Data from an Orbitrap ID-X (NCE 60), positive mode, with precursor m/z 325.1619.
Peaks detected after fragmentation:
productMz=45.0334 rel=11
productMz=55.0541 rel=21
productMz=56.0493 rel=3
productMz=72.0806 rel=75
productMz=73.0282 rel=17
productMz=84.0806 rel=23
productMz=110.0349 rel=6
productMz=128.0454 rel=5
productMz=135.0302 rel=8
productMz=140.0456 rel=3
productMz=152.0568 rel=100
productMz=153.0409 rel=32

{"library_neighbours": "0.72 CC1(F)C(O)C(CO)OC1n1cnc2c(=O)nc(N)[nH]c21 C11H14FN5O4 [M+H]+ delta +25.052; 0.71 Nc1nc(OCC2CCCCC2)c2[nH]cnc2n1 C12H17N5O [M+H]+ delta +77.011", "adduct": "[M+H]+", "neutral_mass": "324.1546", "formula": "C13H20N6O4", "precursor_ion": "C13H21N6O4+", "class": "Amino acids, peptides, and analogues", "smiles": "CC(C)C(N)C(=O)OCCOCn1cnc2c(=O)nc(N)[nH]c21", "name": "Valacyclovir"}
